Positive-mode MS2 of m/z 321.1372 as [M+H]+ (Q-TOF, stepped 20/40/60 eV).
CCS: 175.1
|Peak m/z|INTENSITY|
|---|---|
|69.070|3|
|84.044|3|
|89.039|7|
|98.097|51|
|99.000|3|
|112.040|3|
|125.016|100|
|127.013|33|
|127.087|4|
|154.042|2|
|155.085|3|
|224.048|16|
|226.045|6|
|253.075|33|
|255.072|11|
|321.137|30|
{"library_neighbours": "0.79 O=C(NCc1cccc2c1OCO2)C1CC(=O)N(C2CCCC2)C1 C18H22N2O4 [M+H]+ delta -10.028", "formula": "C17H21ClN2O2", "fragments": "253.075 C12H14ClN2O2+; 224.048 C11H11ClNO2+; 125.016 C7H6Cl+; 98.097 C6H12N+; 89.039 C7H5+", "smiles": "O=C(NCc1ccccc1Cl)C1CC(=O)N(C2CCCC2)C1"}
